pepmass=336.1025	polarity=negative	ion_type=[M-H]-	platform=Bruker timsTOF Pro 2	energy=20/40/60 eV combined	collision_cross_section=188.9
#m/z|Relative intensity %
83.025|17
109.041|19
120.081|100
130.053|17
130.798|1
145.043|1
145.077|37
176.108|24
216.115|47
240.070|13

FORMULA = C15H19N3O4S
SMILES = CCc1ccc(NC(=O)C(C)S(=O)(=O)Cc2noc(C)n2)cc1
